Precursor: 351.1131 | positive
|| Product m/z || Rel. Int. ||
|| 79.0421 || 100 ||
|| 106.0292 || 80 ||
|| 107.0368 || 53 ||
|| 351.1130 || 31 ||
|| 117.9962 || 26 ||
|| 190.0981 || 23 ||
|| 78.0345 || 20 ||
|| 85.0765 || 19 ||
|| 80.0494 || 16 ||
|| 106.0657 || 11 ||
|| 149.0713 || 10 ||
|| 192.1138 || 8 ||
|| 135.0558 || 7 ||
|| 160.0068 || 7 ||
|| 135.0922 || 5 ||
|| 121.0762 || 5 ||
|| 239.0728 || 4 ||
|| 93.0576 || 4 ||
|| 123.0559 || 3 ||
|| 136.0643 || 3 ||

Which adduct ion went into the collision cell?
[M+H]+
Formula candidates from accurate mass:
C15H24ClO5P (+2.4 ppm), C15H18N4O4S (+2.7 ppm), C17H16F2N2O4 (-5.7 ppm); 105 CHNOPSFCl formulas within 10 ppm
Give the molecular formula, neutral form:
C15H18N4O4S
Formula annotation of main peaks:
190.0981 C10H12N3O+, 117.9962 C3H4NO2S+, 106.0292 C6H4NO+, 79.0421 C5H5N+, 78.0345 C5H4N+
Report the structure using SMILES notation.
Cc1noc(C)c1S(=O)(=O)N1CCN(C(=O)c2ccncc2)CC1
Instrument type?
Bruker timsTOF Pro 2
CE:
40 eV
Collision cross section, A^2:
182.4
